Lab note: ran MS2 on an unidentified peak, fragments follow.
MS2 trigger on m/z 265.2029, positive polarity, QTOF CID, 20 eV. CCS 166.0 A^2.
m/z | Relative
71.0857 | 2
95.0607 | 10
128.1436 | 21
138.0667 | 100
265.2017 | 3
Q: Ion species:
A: [M+H]+
Q: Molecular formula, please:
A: C14H24N4O
Q: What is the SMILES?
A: CC(C)C(C)N(C(=O)NCc1nccn1C)C1CC1
